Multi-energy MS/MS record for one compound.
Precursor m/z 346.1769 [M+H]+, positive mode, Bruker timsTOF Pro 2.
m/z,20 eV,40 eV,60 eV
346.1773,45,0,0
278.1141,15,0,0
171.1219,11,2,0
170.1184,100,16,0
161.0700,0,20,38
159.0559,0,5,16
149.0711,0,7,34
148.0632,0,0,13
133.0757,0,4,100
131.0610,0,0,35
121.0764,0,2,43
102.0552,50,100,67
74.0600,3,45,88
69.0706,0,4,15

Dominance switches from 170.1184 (C9H16NO2+) to 133.0757 (C8H9N2+) across the collision energy range.
1. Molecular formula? C18H23N3O4
2. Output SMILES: COC(=O)CN(CC(=O)N1CC(=O)Nc2ccccc21)C1CCCC1
3. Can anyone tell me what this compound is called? methyl 2-{cyclopentyl[2-oxo-2-(3-oxo-1,2,3,4-tetrahydroquinoxalin-1-yl)ethyl]amino}acetate
